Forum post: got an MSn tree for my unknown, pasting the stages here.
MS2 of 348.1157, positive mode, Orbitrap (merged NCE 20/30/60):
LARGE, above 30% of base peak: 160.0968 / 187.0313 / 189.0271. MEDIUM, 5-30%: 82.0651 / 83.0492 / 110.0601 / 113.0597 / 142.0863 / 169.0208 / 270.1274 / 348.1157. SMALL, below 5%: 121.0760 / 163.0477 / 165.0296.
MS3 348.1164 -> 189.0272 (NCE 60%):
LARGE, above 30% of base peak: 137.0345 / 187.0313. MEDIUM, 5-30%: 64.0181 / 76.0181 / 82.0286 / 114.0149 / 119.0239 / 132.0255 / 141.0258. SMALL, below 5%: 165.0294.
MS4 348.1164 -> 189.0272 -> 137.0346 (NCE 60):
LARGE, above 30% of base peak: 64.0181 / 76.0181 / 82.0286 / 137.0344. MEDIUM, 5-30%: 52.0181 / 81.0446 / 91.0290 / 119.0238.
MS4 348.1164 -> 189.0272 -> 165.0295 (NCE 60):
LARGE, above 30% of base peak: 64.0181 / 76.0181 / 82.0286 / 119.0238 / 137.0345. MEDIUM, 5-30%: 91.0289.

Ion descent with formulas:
C14H17F3N3O4+ -(C7H13NO3)-> C7H4F3N2O+
{"adduct": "[M+H]+", "formula": "C14H16F3N3O4", "smiles": "COCC1(C(=O)O)CCN(C(=O)Nc2ccc(C(F)(F)F)nc2)C1"}
